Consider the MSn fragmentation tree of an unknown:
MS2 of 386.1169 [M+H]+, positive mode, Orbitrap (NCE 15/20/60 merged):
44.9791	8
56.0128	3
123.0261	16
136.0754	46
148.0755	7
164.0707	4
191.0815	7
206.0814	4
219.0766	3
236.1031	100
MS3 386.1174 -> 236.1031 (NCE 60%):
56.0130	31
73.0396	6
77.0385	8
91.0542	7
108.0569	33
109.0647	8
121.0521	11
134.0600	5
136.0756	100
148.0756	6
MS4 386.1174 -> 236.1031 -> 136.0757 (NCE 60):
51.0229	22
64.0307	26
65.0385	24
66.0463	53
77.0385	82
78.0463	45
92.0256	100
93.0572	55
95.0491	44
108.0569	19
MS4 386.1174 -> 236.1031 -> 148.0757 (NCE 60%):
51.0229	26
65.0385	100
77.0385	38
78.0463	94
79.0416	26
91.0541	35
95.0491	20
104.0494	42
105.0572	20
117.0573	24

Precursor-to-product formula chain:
C19H20N3O4S+ -(C8H6OS)-> C11H14N3O3+ -(C3H4N2O2)-> C8H10NO+
C19H20N3O4S+ -(C8H6OS)-> C11H14N3O3+ -(C2H4N2O2)-> C9H10NO+
FORMULA: C19H19N3O4S
SMILES: C1C(=O)N(NC(=O)CSc2ccccc2)CC(=O)N1c1cccc(OC)c1
